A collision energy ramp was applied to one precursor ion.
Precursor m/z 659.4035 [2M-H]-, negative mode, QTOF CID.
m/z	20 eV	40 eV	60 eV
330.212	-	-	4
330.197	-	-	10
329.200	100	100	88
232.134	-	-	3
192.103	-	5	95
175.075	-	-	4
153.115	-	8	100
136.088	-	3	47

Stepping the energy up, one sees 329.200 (C18H25N4O2-) lose its lead to 153.115 (C7H13N4-).
{"fragments": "329.200 C18H25N4O2-; 192.103 C11H14NO2-; 153.115 C7H13N4-; 136.088 C7H10N3-", "formula": "C18H26N4O2", "smiles": "c1(C(C)CC(=O)NC(c2nnc(C)[nH]2)C(C)C)cccc(OC)c1"}
